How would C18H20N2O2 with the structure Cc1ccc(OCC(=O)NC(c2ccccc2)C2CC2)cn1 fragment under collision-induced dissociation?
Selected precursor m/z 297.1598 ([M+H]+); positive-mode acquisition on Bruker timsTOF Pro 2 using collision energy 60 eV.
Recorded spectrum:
**big peaks (over 30%)** 91.055 [C7H7+], 110.061 [C6H8NO+]
**mid-size peaks (5 to 30%)** 82.066 [C5H8N+], 94.029 [C5H4NO+], 115.055 [C9H7+], 116.063 [C9H8+], 128.063 [C10H8+], 129.071 [C10H9+]
**small peaks (up to 5%)** 80.050 [C5H6N+], 131.086 [C10H11+]
